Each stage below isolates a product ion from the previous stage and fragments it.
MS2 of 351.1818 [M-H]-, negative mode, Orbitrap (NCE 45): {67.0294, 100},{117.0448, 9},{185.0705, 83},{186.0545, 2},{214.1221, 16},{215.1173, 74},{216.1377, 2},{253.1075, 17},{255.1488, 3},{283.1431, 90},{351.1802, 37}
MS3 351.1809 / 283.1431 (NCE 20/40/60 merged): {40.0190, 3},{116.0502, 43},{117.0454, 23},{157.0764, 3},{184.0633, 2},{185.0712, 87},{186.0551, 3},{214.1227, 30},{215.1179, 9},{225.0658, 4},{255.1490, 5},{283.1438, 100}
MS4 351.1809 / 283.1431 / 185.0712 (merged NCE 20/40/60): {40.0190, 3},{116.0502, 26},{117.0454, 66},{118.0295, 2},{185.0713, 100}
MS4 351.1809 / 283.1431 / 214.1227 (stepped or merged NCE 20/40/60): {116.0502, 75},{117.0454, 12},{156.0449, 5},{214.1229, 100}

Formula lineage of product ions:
C20H23N4O2-, minus C3H4N2 gives C17H19N2O2-, minus C6H10O gives C11H9N2O-
FORMULA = C20H24N4O2
SMILES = Cc1oc(-c2ccc(NC(=O)CC(C)(C)C)cc2)nc1Cn1cccn1
NAME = 3,3-DIMETHYL-N-(4-{5-METHYL-4-[(1H-PYRAZOL-1-YL)METHYL]-1,3-OXAZOL-2-YL}PHENYL)BUTANAMIDE
